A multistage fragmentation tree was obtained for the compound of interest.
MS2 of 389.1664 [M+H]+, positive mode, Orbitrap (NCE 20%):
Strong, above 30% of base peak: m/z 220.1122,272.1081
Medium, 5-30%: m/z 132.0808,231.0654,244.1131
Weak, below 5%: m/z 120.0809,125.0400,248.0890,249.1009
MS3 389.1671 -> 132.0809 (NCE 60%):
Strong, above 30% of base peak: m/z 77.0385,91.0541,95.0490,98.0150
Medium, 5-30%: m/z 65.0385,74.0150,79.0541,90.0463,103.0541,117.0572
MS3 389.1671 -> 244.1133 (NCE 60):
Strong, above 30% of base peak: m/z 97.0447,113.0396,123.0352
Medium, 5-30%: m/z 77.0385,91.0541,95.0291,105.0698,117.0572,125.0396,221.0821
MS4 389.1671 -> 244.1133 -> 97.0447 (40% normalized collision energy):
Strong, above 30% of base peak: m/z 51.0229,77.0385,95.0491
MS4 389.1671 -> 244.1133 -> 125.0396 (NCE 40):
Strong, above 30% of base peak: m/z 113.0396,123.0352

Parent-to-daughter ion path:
C24H22FN2O2+ -(C15H12FNO2)-> C9H10N+
C24H22FN2O2+ -(C9H7NO)-> C15H15FNO+ -(C9H9NO)-> C6H6F+
C24H22FN2O2+ -(C9H7NO)-> C15H15FNO+ -(C8H9N)-> C7H6FO+
Chemical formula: C24H21FN2O2. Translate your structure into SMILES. O=C(COc1ccc(F)cc1)NCC(c1ccccc1)c1c[nH]c2ccccc12.
